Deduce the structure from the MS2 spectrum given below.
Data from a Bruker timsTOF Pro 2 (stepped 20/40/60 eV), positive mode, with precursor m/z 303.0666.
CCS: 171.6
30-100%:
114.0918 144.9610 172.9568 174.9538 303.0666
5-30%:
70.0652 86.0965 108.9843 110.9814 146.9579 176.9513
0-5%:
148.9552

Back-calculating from [M+H]+, 303.0666 - 1.0073 yields a neutral mass of 302.0593 Da.
67 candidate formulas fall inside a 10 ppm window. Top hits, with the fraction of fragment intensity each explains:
C8H13ClF2N4O4 -0.1 ppm, 67%
C13H16Cl2N2O2 +1.5 ppm, 71%
C12H16ClN2O3P +2.0 ppm, 71%
Result: C13H16Cl2N2O2 (+1.5 ppm, RDBE 6). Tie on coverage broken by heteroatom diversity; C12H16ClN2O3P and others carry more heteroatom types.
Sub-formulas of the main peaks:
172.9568 C7H3Cl2O+, loss of C6H14N2O
144.9610 C6H3Cl2+, loss of C7H14N2O2
114.0918 C6H12NO+, loss of C7H5Cl2NO
108.9843 C6H2Cl+, loss of C7H15ClN2O2
86.0965 C5H12N+, loss of C8H5Cl2NO2
70.0652 C4H8N+, loss of C9H9Cl2NO2
The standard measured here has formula C13H16Cl2N2O2 and structure CN1CCOC(CNC(=O)c2ccc(Cl)cc2Cl)C1.
